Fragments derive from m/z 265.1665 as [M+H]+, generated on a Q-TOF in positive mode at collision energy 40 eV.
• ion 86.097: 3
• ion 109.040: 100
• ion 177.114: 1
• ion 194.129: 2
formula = C13H20N4O2
fragments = 109.040 C5H5N2O+
rdbe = 6
smiles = N1(C)C(=O)C(C)N(C(=O)c2ccn(C)n2)C(C)C1C
